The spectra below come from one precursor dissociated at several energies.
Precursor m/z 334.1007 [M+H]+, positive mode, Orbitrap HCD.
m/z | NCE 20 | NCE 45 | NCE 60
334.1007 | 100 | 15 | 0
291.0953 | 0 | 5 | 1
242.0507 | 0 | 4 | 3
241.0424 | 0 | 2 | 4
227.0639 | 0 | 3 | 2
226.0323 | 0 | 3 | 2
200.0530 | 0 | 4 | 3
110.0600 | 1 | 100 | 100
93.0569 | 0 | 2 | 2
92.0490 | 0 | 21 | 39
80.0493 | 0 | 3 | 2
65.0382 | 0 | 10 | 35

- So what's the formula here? C19H15N3OS
- Compound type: Thienopyrimidines
- Annotation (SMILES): n1ccccc1Cn1cnc2c(-c3ccc(C)cc3)csc2c1=O
- Which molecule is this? 7-(4-METHYLPHENYL)-3-[(PYRIDIN-2-YL)METHYL]-3H,4H-THIENO[3,2-D]PYRIMIDIN-4-ONE
